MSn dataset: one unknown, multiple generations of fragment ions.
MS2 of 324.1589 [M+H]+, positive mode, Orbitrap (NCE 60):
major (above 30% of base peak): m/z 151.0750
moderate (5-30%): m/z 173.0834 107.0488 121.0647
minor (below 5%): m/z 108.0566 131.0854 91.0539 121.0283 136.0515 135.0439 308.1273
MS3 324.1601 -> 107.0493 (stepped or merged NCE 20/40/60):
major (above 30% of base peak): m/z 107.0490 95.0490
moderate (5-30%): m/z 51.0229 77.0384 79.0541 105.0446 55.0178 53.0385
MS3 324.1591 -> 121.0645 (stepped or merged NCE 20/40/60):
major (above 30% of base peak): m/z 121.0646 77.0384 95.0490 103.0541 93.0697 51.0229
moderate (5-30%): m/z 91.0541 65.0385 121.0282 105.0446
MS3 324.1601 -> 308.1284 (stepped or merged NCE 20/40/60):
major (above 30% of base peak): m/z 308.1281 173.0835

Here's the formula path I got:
C20H22NO3+ -(C13H15NO2)-> C7H7O+
C20H22NO3+ -(C12H13NO2)-> C8H9O+
C20H22NO3+ -(CH4)-> C19H18NO3+
FORMULA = C20H21NO3
SMILES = COc1ccc(CCc2cc(=O)c3ccccc3n2C)cc1OC
